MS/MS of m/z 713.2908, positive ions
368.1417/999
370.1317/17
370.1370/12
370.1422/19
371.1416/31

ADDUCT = [2M+Na]+
FORMULA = C18H23N3O2S
INSTRUMENT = Bruker timsTOF Pro 2
COLLISION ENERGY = 20 eV
CCS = 259.7
